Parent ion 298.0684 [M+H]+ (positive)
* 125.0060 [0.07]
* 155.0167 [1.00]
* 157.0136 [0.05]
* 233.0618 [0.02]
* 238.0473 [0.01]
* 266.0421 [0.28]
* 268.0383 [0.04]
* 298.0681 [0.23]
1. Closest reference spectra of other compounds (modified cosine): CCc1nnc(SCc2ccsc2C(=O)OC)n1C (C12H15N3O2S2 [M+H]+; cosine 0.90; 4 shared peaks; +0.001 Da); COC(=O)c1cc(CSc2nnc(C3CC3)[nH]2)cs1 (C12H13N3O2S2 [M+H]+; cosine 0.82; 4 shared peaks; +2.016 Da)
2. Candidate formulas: C12H15N3O2S2 (+1.9 ppm), C9H16FN3O3S2 (-2.0 ppm), C7H16ClN7S2 (+4.7 ppm), C8H15ClF3NO5 (+6.9 ppm); 52 CHNOPSFCl formulas within 10 ppm
3. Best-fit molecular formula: C12H15N3O2S2
4. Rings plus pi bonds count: 7
5. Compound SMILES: CCCc1nnc(SCc2ccsc2C(=O)OC)[nH]1
6. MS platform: Bruker timsTOF Pro 2
7. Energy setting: 20 eV
8. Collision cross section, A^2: 163.0
